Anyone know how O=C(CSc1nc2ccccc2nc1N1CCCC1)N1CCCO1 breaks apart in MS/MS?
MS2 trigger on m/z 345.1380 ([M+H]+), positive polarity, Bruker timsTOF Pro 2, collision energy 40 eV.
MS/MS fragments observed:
strong (>30%): 196.0879 [C12H10N3+] 230.0758 [C12H12N3S+] 244.0914 [C13H14N3S+]
medium (5-30%): 189.0363 210.1035 272.0856 [C14H14N3OS+]
Ion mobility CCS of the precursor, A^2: 181.4
